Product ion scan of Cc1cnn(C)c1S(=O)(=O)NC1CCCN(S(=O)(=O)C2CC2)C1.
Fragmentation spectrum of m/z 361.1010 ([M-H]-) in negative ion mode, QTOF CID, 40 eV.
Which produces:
strong, above 30% of base peak:
105.0011; 159.0230; 174.0339; 257.1073; 361.1004
medium, 5-30%:
95.0609; 120.0129
weak, below 5%:
77.9649; 255.0923
